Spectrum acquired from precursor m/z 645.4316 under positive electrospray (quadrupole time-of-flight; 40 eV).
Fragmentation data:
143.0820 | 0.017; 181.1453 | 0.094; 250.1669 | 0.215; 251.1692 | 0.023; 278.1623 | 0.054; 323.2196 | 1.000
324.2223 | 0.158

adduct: [2M+H]+
neutral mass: 322.2117
formula: C15H26N6O2
rdbe: 6
groups: amide, urea
smiles: CC(NC(=O)N1CCn2c(C(C)C)nnc2C1C)C(=O)N(C)C
